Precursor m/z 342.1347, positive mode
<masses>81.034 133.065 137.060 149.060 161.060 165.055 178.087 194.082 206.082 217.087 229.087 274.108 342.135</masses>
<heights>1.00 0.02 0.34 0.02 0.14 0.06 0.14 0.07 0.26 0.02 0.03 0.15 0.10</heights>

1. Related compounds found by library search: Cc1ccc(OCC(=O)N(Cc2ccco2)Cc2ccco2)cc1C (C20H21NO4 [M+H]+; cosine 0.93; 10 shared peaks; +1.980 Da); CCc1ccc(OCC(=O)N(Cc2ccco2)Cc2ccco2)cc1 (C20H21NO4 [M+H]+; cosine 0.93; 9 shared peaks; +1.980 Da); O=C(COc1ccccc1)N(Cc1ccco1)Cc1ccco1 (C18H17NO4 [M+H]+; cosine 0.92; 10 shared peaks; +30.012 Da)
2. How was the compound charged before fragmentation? [M+H]+
3. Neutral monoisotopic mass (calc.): 341.1263
4. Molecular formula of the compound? C19H19NO5
5. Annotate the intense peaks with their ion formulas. 206.082 C11H12NO3+; 137.060 C8H9O2+; 81.034 C5H5O+
6. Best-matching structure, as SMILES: c1ccoc1CN(Cc1ccco1)C(=O)COc1ccc(OC)cc1
7. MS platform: Bruker timsTOF Pro 2
8. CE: 20 eV
9. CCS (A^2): 182.2
